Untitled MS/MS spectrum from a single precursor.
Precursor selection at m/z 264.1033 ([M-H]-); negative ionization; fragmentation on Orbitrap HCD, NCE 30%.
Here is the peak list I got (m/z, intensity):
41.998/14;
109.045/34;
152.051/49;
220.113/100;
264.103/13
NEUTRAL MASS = 265.1114
PRECURSOR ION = C14H15FNO3-
FRAGMENTS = 220.113 C13H15FNO-; 109.045 C7H6F-; 41.998 CNO-
NEUTRAL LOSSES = CO2 (carbon dioxide) to 220.113
DIAGNOSTIC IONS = 41.998 = cyanate
FORMULA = C14H16FNO3
RDBE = 7
GROUPS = carboxylic acid; amide; benzene ring; pyrrolidine; aryl fluoride
SMILES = Cc1ccc(C(=O)N2CCC(C)(C(=O)O)C2)cc1F
